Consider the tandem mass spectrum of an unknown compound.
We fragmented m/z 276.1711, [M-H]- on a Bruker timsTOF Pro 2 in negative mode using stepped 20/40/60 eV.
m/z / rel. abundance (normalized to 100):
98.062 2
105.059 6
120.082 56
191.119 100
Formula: C15H23N3O2. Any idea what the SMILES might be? c1ccc(CC)cc1NC(=O)CN(C)CCC(=O)NC.
